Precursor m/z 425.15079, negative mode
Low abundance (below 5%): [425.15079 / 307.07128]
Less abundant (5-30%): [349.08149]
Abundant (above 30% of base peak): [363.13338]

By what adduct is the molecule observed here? [M-H]-
Formulas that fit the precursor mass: C17H24FN6O4P (0.0 ppm), C10H26Cl2F2N10O2 (-1.1 ppm), C11H30Cl2FN8O2P (-2.3 ppm), C23H23FN2O5 (-2.4 ppm), C13H28Cl2N10S (-3.6 ppm); 100 CHNOPSFCl formulas within 5 ppm
Best-fit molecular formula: C23H23FN2O5
What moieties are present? ester, amide, methoxy, benzene ring, indole, aryl fluoride
Structure, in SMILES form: COc1ccc2c(c1)c(C(=O)Nc1cc(C(=O)OC(C)(C)C)ccc1F)cn2C(C)=O
Record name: CBP/p300-IN-1
Which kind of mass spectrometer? Orbitrap ID-X
Which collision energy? NCE 20%
